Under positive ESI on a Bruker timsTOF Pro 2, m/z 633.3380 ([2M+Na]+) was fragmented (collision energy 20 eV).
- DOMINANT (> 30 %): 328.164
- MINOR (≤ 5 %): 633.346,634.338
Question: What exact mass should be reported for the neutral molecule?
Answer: 305.1739
Question: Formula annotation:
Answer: C16H23N3O3
Question: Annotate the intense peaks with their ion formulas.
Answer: 328.164 C16H23N3NaO3+
